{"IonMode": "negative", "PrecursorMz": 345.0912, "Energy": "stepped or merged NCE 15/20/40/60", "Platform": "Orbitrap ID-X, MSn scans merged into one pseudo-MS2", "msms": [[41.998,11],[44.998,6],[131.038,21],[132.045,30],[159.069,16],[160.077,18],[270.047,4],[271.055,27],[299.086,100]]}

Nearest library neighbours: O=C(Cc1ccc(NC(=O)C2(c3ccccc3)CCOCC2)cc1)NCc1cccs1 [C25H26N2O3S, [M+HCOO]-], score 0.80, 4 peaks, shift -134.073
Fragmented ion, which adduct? [M+HCOO]-
Candidate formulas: C16H16N2O2S (-0.8 ppm), C13H20ClF3S (+1.2 ppm), C8H20N4O4S2 (+1.3 ppm), C11H19F2O5P (-2.7 ppm), C10H22Cl2N4S (-4.1 ppm); 25 CHNOPSFCl formulas within 5 ppm
Chemical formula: C16H16N2O2S
Assign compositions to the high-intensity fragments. 299.086 C16H15N2O2S-; 271.055 C14H11N2O2S-; 270.047 C14H10N2O2S-; 160.077 C10H10NO-; 159.069 C10H9NO-; 132.045 C8H6NO-; 131.038 C8H5NO-; 41.998 CNO-
Motif-indicating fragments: 41.998 = cyanate
Please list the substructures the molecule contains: amide; lactam; benzene ring; thiophene
What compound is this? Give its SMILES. CCN1C(=O)Cc2cc(C(=O)NCc3cccs3)ccc21
So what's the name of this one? 1-ETHYL-2-OXO-N-[(THIOPHEN-2-YL)METHYL]-2,3-DIHYDRO-1H-INDOLE-5-CARBOXAMIDE
